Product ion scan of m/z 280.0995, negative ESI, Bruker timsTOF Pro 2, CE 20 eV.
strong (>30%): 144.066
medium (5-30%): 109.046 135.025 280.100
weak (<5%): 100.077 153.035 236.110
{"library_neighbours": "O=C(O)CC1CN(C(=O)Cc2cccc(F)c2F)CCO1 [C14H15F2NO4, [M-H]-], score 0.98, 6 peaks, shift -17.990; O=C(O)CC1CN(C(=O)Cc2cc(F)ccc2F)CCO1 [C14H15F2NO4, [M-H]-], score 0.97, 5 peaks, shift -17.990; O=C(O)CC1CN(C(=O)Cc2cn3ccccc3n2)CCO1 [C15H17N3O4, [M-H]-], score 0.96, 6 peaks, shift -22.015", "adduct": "[M-H]-", "candidate_formulas": "C7H16FN7O2S (-0.9 ppm), C14H16FNO4 (+1.6 ppm), C11H16N5O2P (+9.3 ppm); 25 CHNOPSFCl formulas within 10 ppm", "formula": "C14H16FNO4", "fragments": "144.066 C6H10NO3-, 135.025 C8H4FO-, 109.046 C7H6F-", "smiles": "O=C(O)CC1CN(C(=O)Cc2cccc(F)c2)CCO1", "name": "2-{4-[2-(3-fluorophenyl)acetyl]morpholin-2-yl}acetic acid"}
